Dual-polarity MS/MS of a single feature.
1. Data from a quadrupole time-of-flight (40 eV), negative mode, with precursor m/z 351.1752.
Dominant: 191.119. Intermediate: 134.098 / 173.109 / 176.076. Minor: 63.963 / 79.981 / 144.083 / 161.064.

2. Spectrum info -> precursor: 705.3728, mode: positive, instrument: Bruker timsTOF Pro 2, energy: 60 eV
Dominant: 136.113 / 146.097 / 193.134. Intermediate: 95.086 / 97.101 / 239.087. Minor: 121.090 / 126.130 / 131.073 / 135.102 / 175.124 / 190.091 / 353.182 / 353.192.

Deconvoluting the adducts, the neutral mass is 352.1825 from 351.1752 as [M-H]-; 352.1828 from 705.3728 as [2M+H]+.
Question: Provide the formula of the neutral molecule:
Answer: C18H28N2O3S
Question: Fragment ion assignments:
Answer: from the [2M+H]+ precursor, 193.134 C11H17N2O+; 146.097 C10H12N+; 136.113 C9H14N+; 97.101 C7H13+; 95.086 C7H11+
Question: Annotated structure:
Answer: Cc1cc(C)c(NC(=O)CNS(=O)(=O)CC2CCCCC2)c(C)c1
